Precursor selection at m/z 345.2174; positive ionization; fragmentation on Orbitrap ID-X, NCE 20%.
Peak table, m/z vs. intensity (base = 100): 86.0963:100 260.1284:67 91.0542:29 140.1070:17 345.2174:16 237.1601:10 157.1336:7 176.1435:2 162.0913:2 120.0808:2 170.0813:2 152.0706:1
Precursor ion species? [M+H]+. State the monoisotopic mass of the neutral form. 344.2100. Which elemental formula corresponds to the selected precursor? C20H29N2O3+. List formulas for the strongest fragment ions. 260.1284 C15H18NO3+, 237.1601 C13H21N2O2+, 140.1070 C8H14NO+, 91.0542 C7H7+, 86.0963 C5H12N+. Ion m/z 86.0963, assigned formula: C5H12N+. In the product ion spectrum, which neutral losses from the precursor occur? C5H11N (piperidine) to 260.1284. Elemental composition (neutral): C20H28N2O3. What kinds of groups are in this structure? amide; benzene ring; piperidine. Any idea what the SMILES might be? O=C(NCCC(=O)N1CCCCC1)C1CC(OCc2ccccc2)C1.
